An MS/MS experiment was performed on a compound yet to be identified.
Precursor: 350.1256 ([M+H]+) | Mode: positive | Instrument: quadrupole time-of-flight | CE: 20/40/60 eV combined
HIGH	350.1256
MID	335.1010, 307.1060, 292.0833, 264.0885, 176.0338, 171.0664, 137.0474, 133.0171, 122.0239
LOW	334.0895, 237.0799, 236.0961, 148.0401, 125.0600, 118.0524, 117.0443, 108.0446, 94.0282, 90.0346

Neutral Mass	349.1175
Precursor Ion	C18H16N5O3+
Fragments	335.1010 C17H13N5O3+; 292.0833 C15H10N5O2+; 176.0338 C9H6NO3+
Neutral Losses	CH3 (a methyl radical) to 335.1010
Formula	C18H15N5O3
Rdbe	14
Groups	methoxy; benzene ring; pyrimidine
Smiles	COc1cc(OC)c2ncnc(Oc3ccc(-n4cncn4)cc3)c2c1
